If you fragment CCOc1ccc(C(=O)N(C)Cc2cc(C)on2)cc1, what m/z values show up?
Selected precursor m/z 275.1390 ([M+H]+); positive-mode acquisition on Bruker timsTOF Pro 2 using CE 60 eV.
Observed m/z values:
mz,intensity,formula
65.039,31,C5H5+
93.034,100,C6H5O+
121.029,90,C7H5O2+
Ion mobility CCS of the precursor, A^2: 164.1
